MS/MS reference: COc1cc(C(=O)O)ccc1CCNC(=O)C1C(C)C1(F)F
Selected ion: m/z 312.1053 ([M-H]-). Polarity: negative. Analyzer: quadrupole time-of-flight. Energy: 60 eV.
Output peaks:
strong (>30%): 94.030 106.042 135.069 157.065
medium (5-30%): 79.020 105.034 112.021 116.049 118.042 120.045 133.053 134.043 141.070 143.051 150.030 166.067 170.061 184.076
weak (<5%): 150.036 156.060
CCS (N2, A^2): 176.5
